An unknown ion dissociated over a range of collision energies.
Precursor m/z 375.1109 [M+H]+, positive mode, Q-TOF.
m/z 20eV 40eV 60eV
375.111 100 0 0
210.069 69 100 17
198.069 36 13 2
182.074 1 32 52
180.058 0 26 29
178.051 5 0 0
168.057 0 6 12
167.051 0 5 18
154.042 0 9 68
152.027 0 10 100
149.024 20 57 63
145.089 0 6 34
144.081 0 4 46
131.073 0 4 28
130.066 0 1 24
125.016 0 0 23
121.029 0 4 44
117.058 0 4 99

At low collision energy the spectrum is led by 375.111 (C19H20ClN2O4+); at high energy, 152.027 (C8H7ClN+) takes over.
fragments: 210.069 C11H13ClNO+; 198.069 C10H13ClNO+; 182.074 C10H13ClN+; 180.058 C10H11ClN+; 168.057 C9H11ClN+; 154.042 C8H9ClN+; 152.027 C8H7ClN+; 149.024 C8H5O3+
formula: C19H19ClN2O4
smiles: O=C(O)c1cccc(C(=O)NCc2cc(Cl)ccc2N2CCOCC2)c1
